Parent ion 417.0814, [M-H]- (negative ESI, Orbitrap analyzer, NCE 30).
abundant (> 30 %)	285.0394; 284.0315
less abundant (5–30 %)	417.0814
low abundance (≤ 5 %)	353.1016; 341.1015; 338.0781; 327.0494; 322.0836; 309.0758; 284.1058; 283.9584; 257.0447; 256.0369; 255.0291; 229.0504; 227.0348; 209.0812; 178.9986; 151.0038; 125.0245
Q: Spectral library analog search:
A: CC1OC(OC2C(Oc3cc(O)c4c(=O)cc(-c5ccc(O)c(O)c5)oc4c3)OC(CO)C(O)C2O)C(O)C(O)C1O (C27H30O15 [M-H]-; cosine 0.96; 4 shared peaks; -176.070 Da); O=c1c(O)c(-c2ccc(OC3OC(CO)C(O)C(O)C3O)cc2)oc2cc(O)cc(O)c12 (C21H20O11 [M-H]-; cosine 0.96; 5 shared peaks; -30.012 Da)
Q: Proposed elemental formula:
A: C20H18O10
Q: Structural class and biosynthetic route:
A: Shikimates and Phenylpropanoids > Flavonoids > Flavonols
Q: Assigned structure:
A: O=c1c(OC2OC(CO)C(O)C2O)c(-c2ccc(O)cc2)oc2cc(O)cc(O)c12
Q: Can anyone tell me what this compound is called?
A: Juglanin
Q: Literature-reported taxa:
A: Rosa gallica, Polygonum aviculare, Phlebodium decumanum, among others
